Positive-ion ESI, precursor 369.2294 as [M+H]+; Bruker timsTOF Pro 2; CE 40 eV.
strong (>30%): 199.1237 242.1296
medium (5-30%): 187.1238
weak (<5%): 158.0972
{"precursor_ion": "C21H29N4O2+", "fragments": "242.1296 C14H16N3O+, 199.1237 C13H15N2+, 187.1238 C12H15N2+", "formula": "C21H28N4O2", "rdbe": "10", "groups": "alcohol, urea, benzene ring, pyrrolidine, pyrazole", "smiles": "Cc1ccccc1-n1nc(C)c(CNC(=O)N2CC(O)CC2C2CC2)c1C"}
